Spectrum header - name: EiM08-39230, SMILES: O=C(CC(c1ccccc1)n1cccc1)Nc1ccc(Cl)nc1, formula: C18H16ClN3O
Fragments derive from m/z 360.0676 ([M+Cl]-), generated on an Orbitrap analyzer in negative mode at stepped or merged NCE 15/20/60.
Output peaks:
dominant (above 30% of base peak) | 66.034,324.091
intermediate (5-30%) | 127.006
minor (below 5%) | 257.048
